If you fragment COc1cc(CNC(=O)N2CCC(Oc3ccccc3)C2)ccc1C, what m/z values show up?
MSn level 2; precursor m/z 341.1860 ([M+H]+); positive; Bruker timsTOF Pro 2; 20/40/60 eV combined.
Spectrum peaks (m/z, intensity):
big peaks: [135.081 [C9H11O+]	164.108 [C10H14NO+]	341.187 [C20H25N2O3+]]
mid-size peaks: [70.066 [C4H8N+]	77.040 [C6H5+]	79.055 [C6H7+]	91.055 [C7H7+]	103.055 [C8H7+]	105.071 [C8H9+]	119.050 [C8H7O+]	120.057 [C8H8O+]	190.087 [C11H12NO2+]]
